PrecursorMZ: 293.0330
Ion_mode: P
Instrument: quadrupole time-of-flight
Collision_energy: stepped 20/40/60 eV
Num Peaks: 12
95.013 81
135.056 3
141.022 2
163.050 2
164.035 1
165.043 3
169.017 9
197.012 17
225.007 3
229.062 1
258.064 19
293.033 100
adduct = [M+H]+
formula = C13H9ClN2O4
groups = amide, lactam, benzene ring, furan, aryl chloride
smiles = O=C1COc2cc(NC(=O)c3ccco3)c(Cl)cc2N1
